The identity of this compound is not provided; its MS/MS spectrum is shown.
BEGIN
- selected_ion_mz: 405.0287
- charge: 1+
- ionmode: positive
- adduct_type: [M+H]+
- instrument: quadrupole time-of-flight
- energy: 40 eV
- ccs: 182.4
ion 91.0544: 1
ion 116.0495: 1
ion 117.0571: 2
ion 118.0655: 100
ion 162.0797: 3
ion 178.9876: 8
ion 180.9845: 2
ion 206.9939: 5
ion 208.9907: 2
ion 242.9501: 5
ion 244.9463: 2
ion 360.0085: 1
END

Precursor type [M+H]+; M(neutral) = 405.0287 - 1.0073 = 404.0214 Da.
Formula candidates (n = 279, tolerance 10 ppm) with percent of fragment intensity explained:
C11H9F5N4O5S +0.1 ppm, 100%
C17H10F2N4O2S2 +0.2 ppm, 100%
C11H10ClFN8O4S -1.0 ppm, 100%
C16H12ClF3N2O3S +1.2 ppm, 100%
Equal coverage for C16H12ClF3N2O3S and C11H9F5N4O5S in the MS/MS; the formula we report is C16H12ClF3N2O3S (+1.2 ppm, RDBE 10).
Proposed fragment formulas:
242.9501 C7H3ClF3O2S+, loss of C9H10N2O
178.9876 C7H3ClF3+, loss of C9H10N2O3S
118.0655 C8H8N+, loss of C8H5ClF3NO3S
Portions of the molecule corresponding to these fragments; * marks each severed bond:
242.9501 *S(=O)(=O)c1ccc(Cl)c(C(F)(F)F)c1
178.9876 *c1ccc(Cl)c(C(F)(F)F)c1
118.0655 *C1Cc2ccccc2N1*
Formula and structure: C16H12ClF3N2O3S; NC(=O)C1Cc2ccccc2N1S(=O)(=O)c1ccc(Cl)c(C(F)(F)F)c1
